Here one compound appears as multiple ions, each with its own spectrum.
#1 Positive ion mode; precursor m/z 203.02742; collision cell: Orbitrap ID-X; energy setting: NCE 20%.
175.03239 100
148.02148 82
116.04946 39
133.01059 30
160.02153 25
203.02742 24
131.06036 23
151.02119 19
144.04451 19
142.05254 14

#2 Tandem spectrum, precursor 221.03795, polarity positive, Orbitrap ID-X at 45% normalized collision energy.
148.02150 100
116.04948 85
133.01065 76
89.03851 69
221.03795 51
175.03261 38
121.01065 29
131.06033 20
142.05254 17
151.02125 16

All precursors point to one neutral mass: 220.0307 from 203.02742 as [M+H-H2O]+; 220.0307 from 221.03795 as [M+H]+.
Formula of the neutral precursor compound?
C10H8N2O2S
Annotated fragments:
from the [M+H-H2O]+ precursor, 175.03239 C9H7N2S+; 160.02153 C9H6NS+
Best-matching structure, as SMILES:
Nc1nc(C(=O)O)c(-c2ccccc2)s1
